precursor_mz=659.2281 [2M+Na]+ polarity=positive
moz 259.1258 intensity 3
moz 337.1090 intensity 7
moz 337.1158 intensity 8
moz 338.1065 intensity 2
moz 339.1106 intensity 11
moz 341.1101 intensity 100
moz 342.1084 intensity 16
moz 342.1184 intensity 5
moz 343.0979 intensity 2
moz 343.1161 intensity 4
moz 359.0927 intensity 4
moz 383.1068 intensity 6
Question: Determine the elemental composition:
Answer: C14H17F3N2O3
Question: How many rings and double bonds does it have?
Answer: 6
Question: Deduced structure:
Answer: CCOC1CC2(CCN(C(=O)c3conc3C(F)(F)F)C2)C1
Question: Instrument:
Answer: Bruker timsTOF Pro 2
Question: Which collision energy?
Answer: 40 eV
Question: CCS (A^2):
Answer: 254.5
